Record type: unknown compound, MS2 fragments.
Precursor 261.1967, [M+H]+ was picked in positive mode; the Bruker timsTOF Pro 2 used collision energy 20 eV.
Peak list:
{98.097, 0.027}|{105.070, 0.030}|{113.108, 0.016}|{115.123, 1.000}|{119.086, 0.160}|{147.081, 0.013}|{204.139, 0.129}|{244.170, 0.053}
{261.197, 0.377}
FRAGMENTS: 244.170 C16H22NO+; 204.139 C13H18NO+; 119.086 C9H11+; 115.123 C6H15N2+; 105.070 C8H9+
FORMULA: C16H24N2O
RDBE: 6
GROUPS: amide; secondary amine; benzene ring; piperazine
SMILES: Cc1cccc(CCC(=O)N2CC(C)NC(C)C2)c1
NAME: 1-(3,5-dimethylpiperazin-1-yl)-3-(3-methylphenyl)propan-1-one
